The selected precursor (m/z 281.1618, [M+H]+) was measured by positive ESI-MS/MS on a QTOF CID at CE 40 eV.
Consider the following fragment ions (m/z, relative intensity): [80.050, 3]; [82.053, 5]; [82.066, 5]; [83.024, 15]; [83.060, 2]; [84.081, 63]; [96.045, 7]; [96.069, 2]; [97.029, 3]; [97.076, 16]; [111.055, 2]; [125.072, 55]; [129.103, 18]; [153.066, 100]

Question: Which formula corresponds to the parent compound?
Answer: C13H20N4O3
Question: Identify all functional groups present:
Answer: amide, lactam
Question: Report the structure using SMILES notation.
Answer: Cc1noc(CCCC(=O)NC2CCCCNC2=O)n1
